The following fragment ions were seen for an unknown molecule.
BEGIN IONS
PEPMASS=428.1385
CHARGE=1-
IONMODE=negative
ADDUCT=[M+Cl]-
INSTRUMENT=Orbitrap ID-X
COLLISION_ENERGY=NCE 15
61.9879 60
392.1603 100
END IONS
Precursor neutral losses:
ClH (hydrogen chloride) to 392.1603
Identify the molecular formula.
C22H23N3O4
double_bond_equivalents:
13
Which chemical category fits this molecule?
Diazanaphthalenes / Benzodiazines
Please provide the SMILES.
n1cnc(Nc2cccc(C#C)c2)c2cc(OCCOC)c(OCCOC)cc12
Title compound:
Erlotinib
